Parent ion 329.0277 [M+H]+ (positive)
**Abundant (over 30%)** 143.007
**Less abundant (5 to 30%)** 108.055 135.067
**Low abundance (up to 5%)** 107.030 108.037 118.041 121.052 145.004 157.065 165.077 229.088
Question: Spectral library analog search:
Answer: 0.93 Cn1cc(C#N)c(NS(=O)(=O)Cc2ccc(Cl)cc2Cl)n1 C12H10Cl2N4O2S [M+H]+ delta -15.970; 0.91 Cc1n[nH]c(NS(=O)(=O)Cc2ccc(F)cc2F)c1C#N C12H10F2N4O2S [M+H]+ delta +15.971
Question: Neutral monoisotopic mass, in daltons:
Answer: 328.0197
Question: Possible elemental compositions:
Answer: C12H10ClFN4O2S (+2.2 ppm), C8H8F4N6S2 (+5.0 ppm), C17H12O3S2 (-7.2 ppm); 110 CHNOPSFCl formulas within 10 ppm
Question: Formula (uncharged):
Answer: C12H10ClFN4O2S
Question: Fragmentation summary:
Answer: 108.055 C5H6N3+
Question: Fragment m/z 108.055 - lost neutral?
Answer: C7H5ClFNO2S
Question: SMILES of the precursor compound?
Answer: Cn1cc(C#N)c(NS(=O)(=O)Cc2ccc(Cl)c(F)c2)n1
Question: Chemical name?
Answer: 1-(4-chloro-3-fluorophenyl)-N-(4-cyano-1-methyl-1H-pyrazol-3-yl)methanesulfonamide
Question: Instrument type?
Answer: Bruker timsTOF Pro 2
Question: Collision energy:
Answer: 40 eV
Question: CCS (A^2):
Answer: 163.9
